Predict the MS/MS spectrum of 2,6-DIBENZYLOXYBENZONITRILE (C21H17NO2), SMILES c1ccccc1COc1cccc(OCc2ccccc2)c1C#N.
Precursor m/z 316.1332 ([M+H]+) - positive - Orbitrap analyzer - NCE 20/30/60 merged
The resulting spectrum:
DOMINANT	91.0538 [C7H7+]
INTERMEDIATE	166.0856, 238.0857 [C15H12NO2+]
MINOR	123.0440
